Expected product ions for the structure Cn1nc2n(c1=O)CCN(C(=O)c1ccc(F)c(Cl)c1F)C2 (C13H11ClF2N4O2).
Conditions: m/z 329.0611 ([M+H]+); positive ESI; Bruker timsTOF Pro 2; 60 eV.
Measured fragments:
96.9841 (21), 112.0116 (14, C6H2F2+), 112.0507 (8, C4H6N3O+), 146.9814 (100, C6H2ClF2+), 174.9764 (87, C7H2ClF2O+), 174.9883 (14)
Collision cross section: 171.9
